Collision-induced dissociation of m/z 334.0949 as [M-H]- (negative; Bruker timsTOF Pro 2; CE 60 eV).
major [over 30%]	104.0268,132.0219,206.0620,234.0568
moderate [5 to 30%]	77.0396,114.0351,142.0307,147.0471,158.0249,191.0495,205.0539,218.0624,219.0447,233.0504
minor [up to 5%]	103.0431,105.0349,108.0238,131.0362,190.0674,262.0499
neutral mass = 335.1018
fragments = 234.0568 C15H8NO2-, 206.0620 C14H8NO-, 158.0249 C9H4NO2-
formula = C17H13N5O3
rdbe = 14
groups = amide, methoxy, benzene ring, furan
smiles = c1ccc(NC(=O)c2cc3cccc(OC)c3o2)cc1-c1nnn[nH]1
